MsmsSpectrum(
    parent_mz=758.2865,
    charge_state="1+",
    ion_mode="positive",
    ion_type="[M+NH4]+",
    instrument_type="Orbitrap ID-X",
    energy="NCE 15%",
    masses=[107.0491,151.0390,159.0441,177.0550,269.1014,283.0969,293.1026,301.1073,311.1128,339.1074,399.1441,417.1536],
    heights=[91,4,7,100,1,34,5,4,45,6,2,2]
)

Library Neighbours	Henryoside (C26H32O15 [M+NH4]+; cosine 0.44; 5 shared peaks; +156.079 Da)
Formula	C34H44O18
Fragments	339.1074 C16H19O8+; 311.1128 C15H19O7+; 177.0550 C10H9O3+; 159.0441 C10H7O2+; 107.0491 C7H7O+
Diagnostic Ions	177.0550 = feruloyl acylium, 107.0491 = hydroxybenzyl
Class	Carbohydrates and carbohydrate conjugates
Smiles	COc1cc(C=CC(=O)OC(C)(C)C(OC2OC(CO)C(O)C(O)C2O)C(=O)OCc2ccc(OC3OC(CO)C(O)C(O)C3O)cc2)ccc1O
